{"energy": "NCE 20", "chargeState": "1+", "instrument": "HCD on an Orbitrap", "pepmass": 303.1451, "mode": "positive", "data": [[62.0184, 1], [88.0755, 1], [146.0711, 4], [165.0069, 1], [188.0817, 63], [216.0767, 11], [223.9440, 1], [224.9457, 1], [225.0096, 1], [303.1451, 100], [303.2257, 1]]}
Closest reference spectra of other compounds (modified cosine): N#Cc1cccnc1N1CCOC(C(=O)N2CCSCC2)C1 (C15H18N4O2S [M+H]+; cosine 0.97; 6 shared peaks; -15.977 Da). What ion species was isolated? [M+H]+. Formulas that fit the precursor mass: C15H18N4O3 (-0.2 ppm), C13H20F2N4S (+0.5 ppm), C12H22ClF3N2O (+1.8 ppm), C11H22F3N2O2P (+2.4 ppm), C8H24ClN6O2P (-2.9 ppm); 17 CHNOPSFCl formulas within 5 ppm. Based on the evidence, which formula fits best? C15H18N4O3. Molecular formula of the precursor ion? C15H19N4O3+. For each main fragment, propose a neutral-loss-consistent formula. 216.0767 C11H10N3O2+, 188.0817 C10H10N3O+, 146.0711 C8H8N3+. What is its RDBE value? 9. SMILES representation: N#Cc1ccnc(N2CCOC(C(=O)N3CCOCC3)C2)c1.
